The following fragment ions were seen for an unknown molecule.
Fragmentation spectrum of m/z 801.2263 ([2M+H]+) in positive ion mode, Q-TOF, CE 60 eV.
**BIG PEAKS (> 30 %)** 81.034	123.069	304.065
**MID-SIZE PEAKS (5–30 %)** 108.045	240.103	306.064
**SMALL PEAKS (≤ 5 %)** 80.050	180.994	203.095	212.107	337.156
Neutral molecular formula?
C20H20N2O5S
Proposed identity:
N-[(furan-2-yl)methyl]-3-[(2-methoxyphenyl)sulfamoyl]-4-methylbenzamide
Q: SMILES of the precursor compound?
c1cc(C(=O)NCc2ccco2)cc(S(=O)(=O)Nc2ccccc2OC)c1C
